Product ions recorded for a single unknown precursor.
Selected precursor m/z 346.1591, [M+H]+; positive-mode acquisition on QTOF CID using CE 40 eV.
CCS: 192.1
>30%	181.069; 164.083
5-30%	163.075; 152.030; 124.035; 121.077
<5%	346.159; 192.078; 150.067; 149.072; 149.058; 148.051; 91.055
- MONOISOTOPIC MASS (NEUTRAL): 345.1511
- Elemental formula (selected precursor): C18H24N3O2S+
- What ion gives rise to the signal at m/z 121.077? C7H9N2+
- State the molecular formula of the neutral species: C18H23N3O2S
- Identify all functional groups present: amide; thiophene
- Structural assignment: CCCc1sc(C(=O)N2CCc3nn(C)c(=O)cc3C2)cc1CC
